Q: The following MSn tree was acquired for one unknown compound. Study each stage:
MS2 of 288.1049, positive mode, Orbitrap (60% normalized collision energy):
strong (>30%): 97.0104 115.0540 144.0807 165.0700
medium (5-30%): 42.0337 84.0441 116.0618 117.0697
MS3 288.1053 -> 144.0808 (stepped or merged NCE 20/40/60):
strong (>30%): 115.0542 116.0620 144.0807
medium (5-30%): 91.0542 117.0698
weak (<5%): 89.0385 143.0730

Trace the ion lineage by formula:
C16H18NO2S+ -(C6H8O2S)-> C10H10N+
ADDUCT	[M+H]+
FORMULA	C16H17NO2S
SMILES	O=C(O)CCN1CCc2ccccc2C1c1cccs1
